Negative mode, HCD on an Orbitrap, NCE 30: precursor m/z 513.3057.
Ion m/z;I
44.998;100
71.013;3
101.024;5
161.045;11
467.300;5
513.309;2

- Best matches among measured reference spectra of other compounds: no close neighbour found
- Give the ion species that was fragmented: [M+HCOO]-
- Formula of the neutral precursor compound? C26H44O7
- Can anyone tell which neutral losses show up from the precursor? CH2O2 (formic acid from the adduct) to 467.300
- What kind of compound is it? Prenol lipids / Terpene glycosides
- NP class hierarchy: Terpenoids; Diterpenoids; Kaurane and Phyllocladane diterpenoids
- What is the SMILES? CC1(O)CC23CCC4C(C)(C)C(OC5OC(CO)C(O)C(O)C5O)CCC4(C)C2CCC1C3
- Isolated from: Smallanthus macvaughii
